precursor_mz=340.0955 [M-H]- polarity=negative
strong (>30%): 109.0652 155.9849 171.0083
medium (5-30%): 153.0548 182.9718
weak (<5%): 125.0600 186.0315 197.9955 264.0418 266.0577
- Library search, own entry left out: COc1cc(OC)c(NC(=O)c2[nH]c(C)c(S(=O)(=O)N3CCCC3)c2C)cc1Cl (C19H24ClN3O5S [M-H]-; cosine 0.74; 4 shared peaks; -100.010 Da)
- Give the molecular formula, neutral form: C16H20ClNO5
- Give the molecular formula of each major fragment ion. 153.0548 C8H9O3-, 109.0652 C7H9O-
- Functional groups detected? carboxylic acid; amide; methoxy; benzene ring; aryl chloride
- Give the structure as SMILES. COc1cc(NC(=O)C2CCCCC2C(=O)O)c(OC)cc1Cl
- Instrument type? Orbitrap ID-X
- Which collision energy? 60% (normalized)
